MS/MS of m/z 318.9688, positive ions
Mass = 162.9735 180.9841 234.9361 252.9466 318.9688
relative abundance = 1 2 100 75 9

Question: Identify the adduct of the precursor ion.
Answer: [M+H]+
Question: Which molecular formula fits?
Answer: C8H7IN4O2
Question: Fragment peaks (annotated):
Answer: 234.9361 C5H4IN2O+
Question: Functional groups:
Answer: amide; pyrazole
Question: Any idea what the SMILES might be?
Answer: Cn1cc(I)c(C(=O)Nc2ccon2)n1
Question: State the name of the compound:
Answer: 4-iodo-N-(3-isoxazolyl)-1-methyl-1H-pyrazole-3-carboxamide
Question: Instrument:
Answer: Orbitrap ID-X
Question: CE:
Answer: NCE 20
